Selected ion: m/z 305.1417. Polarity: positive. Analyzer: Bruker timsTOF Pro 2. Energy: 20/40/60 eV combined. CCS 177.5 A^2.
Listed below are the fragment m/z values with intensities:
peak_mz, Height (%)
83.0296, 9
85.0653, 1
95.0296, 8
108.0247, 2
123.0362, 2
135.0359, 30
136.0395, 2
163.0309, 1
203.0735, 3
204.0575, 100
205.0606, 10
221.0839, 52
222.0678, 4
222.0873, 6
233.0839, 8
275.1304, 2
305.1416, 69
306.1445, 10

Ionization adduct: [M+H]+. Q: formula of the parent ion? C15H18FN4O2+. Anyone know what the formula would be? C15H17FN4O2. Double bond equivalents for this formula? 9. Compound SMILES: Cc1nc(C(=O)NC2CCOCC2)nn1-c1ccc(F)cc1.
